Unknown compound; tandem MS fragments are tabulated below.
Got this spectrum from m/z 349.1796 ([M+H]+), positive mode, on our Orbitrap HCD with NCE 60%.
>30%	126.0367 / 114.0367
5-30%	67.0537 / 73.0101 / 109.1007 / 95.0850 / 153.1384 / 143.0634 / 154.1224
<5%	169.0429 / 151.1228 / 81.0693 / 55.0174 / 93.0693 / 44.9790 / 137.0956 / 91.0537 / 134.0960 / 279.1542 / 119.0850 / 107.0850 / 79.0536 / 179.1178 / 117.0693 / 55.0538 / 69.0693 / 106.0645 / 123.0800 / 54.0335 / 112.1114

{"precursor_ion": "C16H25N6OS+", "formula": "C16H24N6OS", "rdbe": "8", "groups": "amide, thiazole", "smiles": "C1CCCCC1(CC(=O)NCCc1nc(C)cs1)Cn1cnnn1"}
